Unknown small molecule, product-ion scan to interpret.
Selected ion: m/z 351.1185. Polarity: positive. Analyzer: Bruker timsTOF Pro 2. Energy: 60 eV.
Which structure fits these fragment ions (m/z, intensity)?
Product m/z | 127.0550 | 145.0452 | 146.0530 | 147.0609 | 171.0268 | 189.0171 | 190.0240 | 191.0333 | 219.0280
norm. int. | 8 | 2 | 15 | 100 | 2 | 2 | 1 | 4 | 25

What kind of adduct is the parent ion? [M+H]+. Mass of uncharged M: 350.1100. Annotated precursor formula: C17H20FN2O3S+. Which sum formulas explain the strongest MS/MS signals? 219.0280 C12H8FOS+, 191.0333 C11H8FS+. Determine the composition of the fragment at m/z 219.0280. C12H8FOS+. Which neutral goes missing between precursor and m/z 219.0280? C5H12N2O2. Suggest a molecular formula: C17H19FN2O3S. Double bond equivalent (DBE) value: 9. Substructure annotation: amide, carbamate, benzene ring, thiophene, aryl fluoride. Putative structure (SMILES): CCOC(=O)NCCNC(=O)c1cc(C)c(-c2ccc(F)cc2)s1. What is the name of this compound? ethyl N-(2-{[5-(4-fluorophenyl)-4-methylthiophen-2-yl]formamido}ethyl)carbamate.
